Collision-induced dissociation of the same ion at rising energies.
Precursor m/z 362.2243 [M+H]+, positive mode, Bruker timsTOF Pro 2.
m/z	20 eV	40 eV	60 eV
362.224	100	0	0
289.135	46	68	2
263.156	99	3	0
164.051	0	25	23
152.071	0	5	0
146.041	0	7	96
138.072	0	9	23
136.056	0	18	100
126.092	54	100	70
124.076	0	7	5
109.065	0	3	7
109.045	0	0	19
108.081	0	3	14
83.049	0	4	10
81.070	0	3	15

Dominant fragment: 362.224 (C20H29FN3O2+) at low energy, 136.056 (C8H7FN+) at high energy.
Peak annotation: 289.135 C16H18FN2O2+, 263.156 C15H20FN2O+, 164.051 C9H7FNO+, 146.041 C9H5FN+, 138.072 C8H9FN+, 136.056 C8H7FN+, 126.092 C7H12NO+, 109.045 C7H6F+
Formula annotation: C20H28FN3O2
Enter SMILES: CC(C)CNC(=O)N1CCCC(CC(=O)N2CCc3cc(F)ccc32)C1
